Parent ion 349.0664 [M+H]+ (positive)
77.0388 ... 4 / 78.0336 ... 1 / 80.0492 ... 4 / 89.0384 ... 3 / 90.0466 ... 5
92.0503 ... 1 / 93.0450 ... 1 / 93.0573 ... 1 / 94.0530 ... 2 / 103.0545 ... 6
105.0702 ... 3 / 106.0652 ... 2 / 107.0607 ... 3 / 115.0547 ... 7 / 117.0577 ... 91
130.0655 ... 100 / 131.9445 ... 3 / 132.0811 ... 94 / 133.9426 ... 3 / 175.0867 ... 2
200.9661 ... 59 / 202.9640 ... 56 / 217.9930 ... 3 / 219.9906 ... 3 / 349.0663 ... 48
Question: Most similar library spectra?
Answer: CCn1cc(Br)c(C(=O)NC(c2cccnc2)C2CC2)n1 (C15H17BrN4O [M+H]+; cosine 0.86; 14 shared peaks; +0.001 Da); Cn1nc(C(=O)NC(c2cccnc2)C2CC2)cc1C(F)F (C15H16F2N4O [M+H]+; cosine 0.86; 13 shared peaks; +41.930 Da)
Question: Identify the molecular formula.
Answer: C15H17BrN4O
Question: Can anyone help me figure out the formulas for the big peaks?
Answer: 200.9661 C6H6BrN2O+; 132.0811 C9H10N+; 130.0655 C9H8N+; 117.0577 C8H7N+; 115.0547 C9H7+
Question: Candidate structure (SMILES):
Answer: Cc1c(Br)c(C(=O)NC(c2cccnc2)C2CC2)nn1C
Question: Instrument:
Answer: Bruker timsTOF Pro 2
Question: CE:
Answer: stepped 20/40/60 eV
Question: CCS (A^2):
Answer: 180.4
